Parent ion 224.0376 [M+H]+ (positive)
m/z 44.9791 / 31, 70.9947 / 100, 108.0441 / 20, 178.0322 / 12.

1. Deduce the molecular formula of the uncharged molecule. C10H9NO3S
2. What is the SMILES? Cc1ccc(-c2nc(CC(=O)O)cs2)o1
3. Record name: [2-(5-methyl-2-furyl)-1,3-thiazol-4-yl]acetic acid
4. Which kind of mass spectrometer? Orbitrap ID-X
5. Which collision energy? 60% (normalized)
